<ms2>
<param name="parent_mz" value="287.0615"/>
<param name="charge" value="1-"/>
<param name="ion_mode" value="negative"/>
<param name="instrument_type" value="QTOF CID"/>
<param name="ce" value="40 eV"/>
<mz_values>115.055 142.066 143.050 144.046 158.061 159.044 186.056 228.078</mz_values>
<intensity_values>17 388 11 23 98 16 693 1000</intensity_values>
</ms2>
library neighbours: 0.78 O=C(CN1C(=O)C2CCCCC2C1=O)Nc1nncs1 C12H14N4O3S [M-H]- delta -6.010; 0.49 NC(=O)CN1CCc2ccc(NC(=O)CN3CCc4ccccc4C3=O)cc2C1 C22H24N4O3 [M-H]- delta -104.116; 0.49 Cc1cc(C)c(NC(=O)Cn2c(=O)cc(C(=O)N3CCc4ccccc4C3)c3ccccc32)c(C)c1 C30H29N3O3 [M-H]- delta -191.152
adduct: [M-H]-
formula: C13H12N4O2S
fragments: 186.056 C11H8NO2-; 158.061 C10H8NO-; 142.066 C10H8N-
smiles: O=C(CN1CCc2ccccc2C1=O)Nc1nncs1
name: 2-(1-oxo-1,2,3,4-tetrahydroisoquinolin-2-yl)-N-(1,3,4-thiadiazol-2-yl)acetamide
